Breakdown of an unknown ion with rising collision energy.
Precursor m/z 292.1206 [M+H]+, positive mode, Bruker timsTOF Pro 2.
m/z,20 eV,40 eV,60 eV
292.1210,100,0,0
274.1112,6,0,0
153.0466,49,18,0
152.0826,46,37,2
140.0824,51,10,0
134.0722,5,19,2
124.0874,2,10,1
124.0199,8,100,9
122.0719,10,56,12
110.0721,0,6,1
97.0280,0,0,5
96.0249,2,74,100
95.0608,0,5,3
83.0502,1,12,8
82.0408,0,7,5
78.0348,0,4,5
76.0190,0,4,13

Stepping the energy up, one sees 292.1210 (C13H15FN5O2+) lose its lead to 96.0249 (C5H3FN+).
{"fragments": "153.0466 C7H6FN2O+, 140.0824 C6H10N3O+, 124.0874 C6H10N3+, 124.0199 C6H3FNO+, 96.0249 C5H3FN+, 83.0502 C5H7O+", "formula": "C13H14FN5O2", "smiles": "O=C(NCC1CCOC1c1ncn[nH]1)c1ncccc1F"}
